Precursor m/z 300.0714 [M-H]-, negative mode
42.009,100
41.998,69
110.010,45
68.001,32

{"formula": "C11H10F3N5O2", "fragments": "110.010 C2N5O-, 41.998 CNO-", "diagnostic_ions": "41.998 = cyanate", "rdbe": "8", "smiles": "COC(C(=O)Nc1nn[nH]n1)c1ccccc1C(F)(F)F", "instrument": "Orbitrap ID-X", "collision_energy": "NCE 60%"}
